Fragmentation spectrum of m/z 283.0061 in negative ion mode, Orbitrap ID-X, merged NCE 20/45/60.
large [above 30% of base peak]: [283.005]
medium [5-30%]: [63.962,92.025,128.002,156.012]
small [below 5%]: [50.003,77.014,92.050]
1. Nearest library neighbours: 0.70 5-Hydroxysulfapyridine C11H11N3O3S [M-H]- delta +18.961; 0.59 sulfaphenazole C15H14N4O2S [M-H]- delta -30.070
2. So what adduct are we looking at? [M-H]-
3. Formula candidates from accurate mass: C10H9ClN4O2S (-0.3 ppm), C18H5ClN2 (-2.6 ppm), C6H12Cl2F2N2O4 (-3.0 ppm); 29 CHNOPSFCl formulas within 5 ppm
4. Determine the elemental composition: C10H9ClN4O2S
5. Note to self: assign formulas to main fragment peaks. 156.012 C6H6NO2S-; 128.002 C4H3ClN3-; 92.025 C4H2N3-; 77.014 C4HN2-; 63.962 O2S-
6. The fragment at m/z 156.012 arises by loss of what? C4H2ClN3
7. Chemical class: Benzenesulfonamides
8. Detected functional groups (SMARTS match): aniline nitrogen; sulfonamide; benzene ring; aryl chloride
9. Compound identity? Sulfachloropyridazine
10. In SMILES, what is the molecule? Nc1ccc(S(=O)(=O)Nc2ccc(Cl)nn2)cc1
